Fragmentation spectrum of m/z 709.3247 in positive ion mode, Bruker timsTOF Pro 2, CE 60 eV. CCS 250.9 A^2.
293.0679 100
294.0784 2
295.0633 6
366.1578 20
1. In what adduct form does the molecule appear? [2M+Na]+
2. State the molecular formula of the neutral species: C14H25N5O3S
3. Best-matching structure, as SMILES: CCN(CC)S(=O)(=O)NC1CCCN(c2ccnn2CC)C1=O
